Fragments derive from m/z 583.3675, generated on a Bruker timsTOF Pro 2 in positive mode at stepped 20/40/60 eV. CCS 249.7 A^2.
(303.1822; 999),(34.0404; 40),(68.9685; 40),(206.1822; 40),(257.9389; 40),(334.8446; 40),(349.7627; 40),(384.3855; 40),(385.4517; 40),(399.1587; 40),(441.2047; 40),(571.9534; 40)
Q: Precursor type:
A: [2M+Na]+
Q: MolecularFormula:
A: C14H24N4O2
Q: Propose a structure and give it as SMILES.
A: CCc1n[nH]c(=O)c(CNC(=O)N(CC)CC)c1CC
